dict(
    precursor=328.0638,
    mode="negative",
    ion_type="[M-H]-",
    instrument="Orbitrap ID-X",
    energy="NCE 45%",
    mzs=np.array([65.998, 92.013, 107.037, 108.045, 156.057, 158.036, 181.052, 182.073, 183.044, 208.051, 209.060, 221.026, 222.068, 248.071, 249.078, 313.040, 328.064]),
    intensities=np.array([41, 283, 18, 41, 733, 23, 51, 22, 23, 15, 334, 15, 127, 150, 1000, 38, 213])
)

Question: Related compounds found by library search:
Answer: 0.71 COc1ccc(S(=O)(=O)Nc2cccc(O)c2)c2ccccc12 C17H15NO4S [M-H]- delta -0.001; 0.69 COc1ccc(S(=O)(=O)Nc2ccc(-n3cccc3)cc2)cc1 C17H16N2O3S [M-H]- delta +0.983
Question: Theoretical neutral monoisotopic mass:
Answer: 329.0722
Question: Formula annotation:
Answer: C17H15NO4S
Question: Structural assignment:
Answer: COc1ccc2cc(S(=O)(=O)Nc3cccc(O)c3)ccc2c1
